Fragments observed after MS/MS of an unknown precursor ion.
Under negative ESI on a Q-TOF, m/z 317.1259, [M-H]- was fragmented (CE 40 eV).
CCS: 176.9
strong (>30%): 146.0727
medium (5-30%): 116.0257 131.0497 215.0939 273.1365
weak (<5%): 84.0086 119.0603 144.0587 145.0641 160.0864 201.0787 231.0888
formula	C15H18N4O4
smiles	Cc1cc(C(=O)N2CCOCC2CC(=O)O)c2cnn(C)c2n1
